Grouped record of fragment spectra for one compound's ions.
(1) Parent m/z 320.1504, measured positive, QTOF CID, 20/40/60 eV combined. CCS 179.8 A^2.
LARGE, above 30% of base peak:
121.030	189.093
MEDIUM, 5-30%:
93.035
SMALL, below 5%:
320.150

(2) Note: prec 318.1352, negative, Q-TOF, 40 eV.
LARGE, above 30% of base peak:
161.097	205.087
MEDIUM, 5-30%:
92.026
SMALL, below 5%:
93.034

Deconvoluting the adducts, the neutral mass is 319.1431 from 320.1504 as [M+H]+, 319.1425 from 318.1352 as [M-H]-.
Q: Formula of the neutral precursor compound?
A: C17H21NO5
Q: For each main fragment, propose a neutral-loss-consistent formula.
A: from the [M-H]- precursor, 205.087 C12H13O3-, 161.097 C11H13O-, 93.034 C6H5O-, 92.026 C6H4O-
Q: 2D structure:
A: O=C(O)C1COCCN1C(=O)c1cccc(OC2CCCC2)c1
